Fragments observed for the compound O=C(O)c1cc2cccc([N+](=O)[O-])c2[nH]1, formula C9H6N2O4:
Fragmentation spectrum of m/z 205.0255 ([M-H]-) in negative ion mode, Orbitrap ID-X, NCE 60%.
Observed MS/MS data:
Big peaks [over 30%] at m/z 131.0372; 114.0345; 45.9930; 115.0424.
Mid-size peaks [5 to 30%] at m/z 118.0295; 103.0423; 90.0343.
Small peaks [up to 5%] at m/z 161.0356; 91.0425.
